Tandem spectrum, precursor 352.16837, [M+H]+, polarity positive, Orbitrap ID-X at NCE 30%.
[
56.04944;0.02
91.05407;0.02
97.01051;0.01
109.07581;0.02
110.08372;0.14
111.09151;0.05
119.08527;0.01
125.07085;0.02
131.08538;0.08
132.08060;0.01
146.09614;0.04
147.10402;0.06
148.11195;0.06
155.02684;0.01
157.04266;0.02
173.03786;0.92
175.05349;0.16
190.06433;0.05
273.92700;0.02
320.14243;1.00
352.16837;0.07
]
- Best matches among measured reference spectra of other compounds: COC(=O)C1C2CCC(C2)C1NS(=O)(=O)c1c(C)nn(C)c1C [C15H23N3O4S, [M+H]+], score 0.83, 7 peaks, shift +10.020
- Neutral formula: C17H25N3O3S
- Formula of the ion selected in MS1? C17H26N3O3S+
- Give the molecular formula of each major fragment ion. 320.14243 C16H22N3O2S+, 175.05349 C6H11N2O2S+, 173.03786 C6H9N2O2S+, 131.08538 C10H11+, 110.08372 C6H10N2+
- Which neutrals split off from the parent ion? CH4O (methanol) to 320.14243
- What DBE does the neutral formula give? 7
- Give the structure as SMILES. CCC(CNS(=O)(=O)c1c(C)nn(C)c1C)(OC)c1ccccc1
